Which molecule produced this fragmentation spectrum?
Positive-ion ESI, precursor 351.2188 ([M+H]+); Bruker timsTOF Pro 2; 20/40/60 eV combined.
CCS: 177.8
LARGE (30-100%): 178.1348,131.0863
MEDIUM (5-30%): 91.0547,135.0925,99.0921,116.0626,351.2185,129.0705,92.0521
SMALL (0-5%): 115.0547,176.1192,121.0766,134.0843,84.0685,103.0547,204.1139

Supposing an [M+H]+ ion, M works out to 351.2188 - 1.0073 = 350.2115 Da.
Formula: C21H26N4O, +2.5 ppm, RDBE 11 (one of 26 candidates at 10 ppm).
Interpretation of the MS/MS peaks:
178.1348 C10H16N3+, loss of C11H11NO
135.0925 C8H11N2+, loss of C13H16N2O
131.0863 C10H11+, loss of C11H16N4O
129.0705 C10H9+, loss of C11H18N4O
116.0626 C9H8+, loss of C12H19N4O
99.0921 C5H11N2+, loss of C16H16N2O
91.0547 C7H7+, loss of C14H20N4O; benzyl/tropylium
Likely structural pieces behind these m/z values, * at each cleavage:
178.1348 *N1CCN(Cc2ccccn2)CC1
131.0863 *C(c1ccccc1)C1CC1
129.0705 *C(c1ccccc1)C1CC1
99.0921 *CN1CCN(*)CC1
Note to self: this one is O=C(NC(c1ccccc1)C1CC1)N1CCN(Cc2ccccn2)CC1, C21H26N4O.
